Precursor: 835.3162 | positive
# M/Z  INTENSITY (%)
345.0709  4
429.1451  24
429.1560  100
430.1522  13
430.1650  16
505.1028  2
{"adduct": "[2M+Na]+", "neutral_mass": "406.1641", "formula": "C22H22N4O4", "instrument": "Bruker timsTOF Pro 2", "collision_energy": "40 eV"}
